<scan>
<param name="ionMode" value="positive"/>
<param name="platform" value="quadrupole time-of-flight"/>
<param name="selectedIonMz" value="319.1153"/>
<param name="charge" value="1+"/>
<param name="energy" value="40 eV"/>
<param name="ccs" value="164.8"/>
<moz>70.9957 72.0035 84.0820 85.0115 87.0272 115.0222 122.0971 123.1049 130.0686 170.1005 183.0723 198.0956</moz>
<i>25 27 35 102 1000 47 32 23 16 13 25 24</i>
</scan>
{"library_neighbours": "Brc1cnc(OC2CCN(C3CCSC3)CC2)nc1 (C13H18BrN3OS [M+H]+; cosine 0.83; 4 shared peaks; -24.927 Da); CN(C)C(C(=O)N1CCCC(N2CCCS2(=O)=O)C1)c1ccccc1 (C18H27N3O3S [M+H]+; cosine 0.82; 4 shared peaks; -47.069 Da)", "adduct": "[M+H]+", "formula": "C13H22N2O3S2", "smiles": "CSC1(C(=O)N2CCCC(N3CCCS3(=O)=O)C2)CC1"}
